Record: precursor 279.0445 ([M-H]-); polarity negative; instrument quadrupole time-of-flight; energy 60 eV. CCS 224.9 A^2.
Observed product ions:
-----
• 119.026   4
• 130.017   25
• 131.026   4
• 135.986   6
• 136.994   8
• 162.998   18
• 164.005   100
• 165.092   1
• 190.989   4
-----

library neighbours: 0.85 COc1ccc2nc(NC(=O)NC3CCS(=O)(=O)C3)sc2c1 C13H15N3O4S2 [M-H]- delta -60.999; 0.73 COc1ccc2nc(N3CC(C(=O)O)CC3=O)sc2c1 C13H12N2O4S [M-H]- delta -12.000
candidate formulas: C12H12N2O4S (0.0 ppm), C11H14ClFO5 (+1.4 ppm), C12H10ClFN4O (-3.4 ppm), C7H12F4N2O3S (+4.6 ppm), C7H7F3N6O3 (-5.0 ppm); 52 CHNOPSFCl formulas within 10 ppm
formula: C12H12N2O4S
fragments: 164.005 C7H4N2OS-; 162.998 C7H3N2OS-
name: 3-[(6-methoxy-1,3-benzothiazol-2-yl)carbamoyl]propanoic acid
smiles: COc1ccc2nc(NC(=O)CCC(=O)O)sc2c1
